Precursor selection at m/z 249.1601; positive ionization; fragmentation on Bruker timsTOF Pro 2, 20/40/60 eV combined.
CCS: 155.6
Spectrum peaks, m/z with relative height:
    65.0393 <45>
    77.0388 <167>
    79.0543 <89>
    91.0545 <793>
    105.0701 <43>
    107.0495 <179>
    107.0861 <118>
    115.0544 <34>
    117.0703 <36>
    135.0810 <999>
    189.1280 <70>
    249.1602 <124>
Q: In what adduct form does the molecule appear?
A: [M+H]+
Q: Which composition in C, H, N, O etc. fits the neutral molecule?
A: C14H20N2O2
Q: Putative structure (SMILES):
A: C=C(C)CNC(=O)NCc1ccccc1OCC
